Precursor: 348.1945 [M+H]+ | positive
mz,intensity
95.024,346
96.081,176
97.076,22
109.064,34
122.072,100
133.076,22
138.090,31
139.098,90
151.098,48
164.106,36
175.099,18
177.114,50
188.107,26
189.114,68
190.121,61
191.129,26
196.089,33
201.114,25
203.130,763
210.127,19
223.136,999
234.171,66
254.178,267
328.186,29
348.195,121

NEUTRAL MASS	347.1870
FORMULA	C16H22FN7O
FRAGMENTS	254.178 C12H21FN5+; 223.136 C11H16FN4+; 95.024 C4H3N2O+
SMILES	C1(CN(C)C(=O)c2cn[nH]c2)CC(F)CN1c1ccnc(N(C)C)n1
INSTRUMENT	Bruker timsTOF Pro 2
COLLISION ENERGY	40 eV
CCS	184.7
